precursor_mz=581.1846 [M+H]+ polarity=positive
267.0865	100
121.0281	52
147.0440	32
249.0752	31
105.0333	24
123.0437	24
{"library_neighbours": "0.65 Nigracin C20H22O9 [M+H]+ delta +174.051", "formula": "C27H32O14", "diagnostic_ions": "105.0333 = benzoyl", "class": "Organooxygen compounds / Carbohydrates and carbohydrate conjugates", "smiles": "O=C(OCC1OC(Oc2ccc(O)cc2COC(=O)C2(O)C(O)CCC(O)C2O)C(O)C(O)C1O)c1ccccc1", "instrument": "Orbitrap ID-X", "collision_energy": "20% (normalized)"}
